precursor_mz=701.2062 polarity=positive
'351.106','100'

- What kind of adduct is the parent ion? [2M+H]+
- Which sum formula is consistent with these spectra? C16H13F3N4O2
- Instrument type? Bruker timsTOF Pro 2
- CE: 20 eV
- Collision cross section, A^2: 264.7
